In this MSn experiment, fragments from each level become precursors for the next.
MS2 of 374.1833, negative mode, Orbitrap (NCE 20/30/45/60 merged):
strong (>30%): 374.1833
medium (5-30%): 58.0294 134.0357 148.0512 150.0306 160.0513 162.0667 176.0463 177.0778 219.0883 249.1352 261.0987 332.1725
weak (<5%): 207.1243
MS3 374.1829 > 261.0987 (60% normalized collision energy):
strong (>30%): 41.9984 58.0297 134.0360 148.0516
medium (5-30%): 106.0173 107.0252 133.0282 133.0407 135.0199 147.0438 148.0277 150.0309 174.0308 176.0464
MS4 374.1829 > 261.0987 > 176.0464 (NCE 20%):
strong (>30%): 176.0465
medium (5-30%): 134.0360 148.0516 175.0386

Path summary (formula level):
C18H24N5O4- -(C6H11NO)-> C12H13N4O3- -(C4H7NO)-> C8H6N3O2-
{"adduct": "[M-H]-", "formula": "C18H25N5O4", "smiles": "COc1ccc(NC(=O)C2CCNC(=O)C2)c(N2CCN(C(C)=O)CC2)n1"}
